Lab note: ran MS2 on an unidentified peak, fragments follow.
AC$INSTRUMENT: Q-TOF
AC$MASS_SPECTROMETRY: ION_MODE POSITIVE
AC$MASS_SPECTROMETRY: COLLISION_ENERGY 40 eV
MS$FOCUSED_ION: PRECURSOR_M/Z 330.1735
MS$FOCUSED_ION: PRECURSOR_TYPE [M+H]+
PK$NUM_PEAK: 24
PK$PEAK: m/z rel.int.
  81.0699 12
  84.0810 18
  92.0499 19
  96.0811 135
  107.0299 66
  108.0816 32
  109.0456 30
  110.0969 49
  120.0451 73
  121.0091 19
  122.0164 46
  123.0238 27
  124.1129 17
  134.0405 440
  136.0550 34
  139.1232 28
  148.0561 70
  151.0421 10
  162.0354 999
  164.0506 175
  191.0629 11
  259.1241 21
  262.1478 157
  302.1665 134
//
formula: C17H20FN5O
smiles: CN1CC2CN(C(=O)c3cc(-n4ccnn4)ccc3F)CC2(C)C1
